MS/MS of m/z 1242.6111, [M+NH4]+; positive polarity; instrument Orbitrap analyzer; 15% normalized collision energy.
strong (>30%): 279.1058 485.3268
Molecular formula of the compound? C57H92O28. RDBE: 12. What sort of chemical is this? Prenol lipids / Terpene glycosides. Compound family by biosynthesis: Terpenoids; Triterpenoids. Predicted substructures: ester; alcohol; glycoside. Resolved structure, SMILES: CC1OC(OC2C(OC(=O)C34CCC(C)(C)CC3C3=CCC5C6(C)CC(O)C(OC7OC(CO)C(O)C(O)C7O)C(C)(CO)C6C(O)CC5(C)C3(C)CC4O)OCC(O)C2O)C(O)C(O)C1OC1OCC(O)C(OC2OCC(O)(CO)C2O)C1O. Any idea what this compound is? Butyroside B. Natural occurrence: Diploknema butyracea.
